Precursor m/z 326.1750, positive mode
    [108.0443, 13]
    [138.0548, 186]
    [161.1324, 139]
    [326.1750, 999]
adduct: [M+H]+
neutral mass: 325.1678
candidate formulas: C20H23NO3 (-0.2 ppm), C10H21F2N7O3 (+1.0 ppm), C13H23N7OS (-2.3 ppm), C15H24ClN5O (+2.4 ppm), C13H29ClN3O2P (-2.7 ppm); 16 CHNOPSFCl formulas within 5 ppm
formula: C20H23NO3
smiles: CC(C)Cc1ccc(C(C)C(=O)Nc2ccc3c(c2)OCO3)cc1
instrument: Orbitrap ID-X
collision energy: 20% (normalized)
